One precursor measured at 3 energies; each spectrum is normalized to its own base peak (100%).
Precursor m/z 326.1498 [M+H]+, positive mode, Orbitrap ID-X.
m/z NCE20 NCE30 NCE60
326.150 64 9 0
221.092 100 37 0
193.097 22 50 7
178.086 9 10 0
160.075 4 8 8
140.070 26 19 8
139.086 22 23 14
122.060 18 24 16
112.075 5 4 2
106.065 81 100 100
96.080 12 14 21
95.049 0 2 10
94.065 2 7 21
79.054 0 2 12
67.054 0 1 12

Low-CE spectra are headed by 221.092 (C11H13N2O3+); high-CE spectra are headed by 106.065 (C7H8N+).
Question: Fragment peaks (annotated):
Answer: 221.092 C11H13N2O3+; 193.097 C10H13N2O2+; 178.086 C10H12NO2+; 139.086 C7H11N2O+; 122.060 C7H8NO+; 106.065 C7H8N+; 96.080 C6H10N+; 94.065 C6H8N+
Question: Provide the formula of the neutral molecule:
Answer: C18H19N3O3
Question: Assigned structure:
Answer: O=C(Nc1onc2c1CCCC2)C1CC(=O)N(c2ccccc2)C1
Question: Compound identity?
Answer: 5-oxo-1-phenyl-N-(4,5,6,7-tetrahydro-2,1-benzoxazol-3-yl)pyrrolidine-3-carboxamide
